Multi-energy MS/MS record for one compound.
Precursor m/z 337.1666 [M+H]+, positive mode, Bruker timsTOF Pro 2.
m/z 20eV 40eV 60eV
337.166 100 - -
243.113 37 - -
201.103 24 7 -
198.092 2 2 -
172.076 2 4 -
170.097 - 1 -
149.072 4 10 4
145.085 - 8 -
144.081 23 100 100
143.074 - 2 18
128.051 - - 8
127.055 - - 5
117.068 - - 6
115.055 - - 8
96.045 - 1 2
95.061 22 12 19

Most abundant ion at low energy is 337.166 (C19H21N4O2+); at high energy it is 144.081 (C10H10N+).
Formula	C19H20N4O2
Smiles	Cc1cn(CC(=O)NCCC(=O)Nc2cccnc2)c2ccccc12
Name	3-[2-(3-methyl-1H-indol-1-yl)acetamido]-N-(pyridin-3-yl)propanamide
